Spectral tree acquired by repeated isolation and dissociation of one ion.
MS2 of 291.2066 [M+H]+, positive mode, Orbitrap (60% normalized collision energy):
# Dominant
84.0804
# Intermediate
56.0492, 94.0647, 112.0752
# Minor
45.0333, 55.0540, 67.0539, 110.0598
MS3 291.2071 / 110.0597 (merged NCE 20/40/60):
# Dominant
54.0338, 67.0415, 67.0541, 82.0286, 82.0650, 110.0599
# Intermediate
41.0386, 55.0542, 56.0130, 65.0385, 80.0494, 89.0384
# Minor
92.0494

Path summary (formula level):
C17H27N2O2+, minus C11H19NO gives C6H8NO+
Provide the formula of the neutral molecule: C17H26N2O2
Output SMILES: CCC(C)C(O)C(=O)N1CCCC(Nc2ccccc2)C1
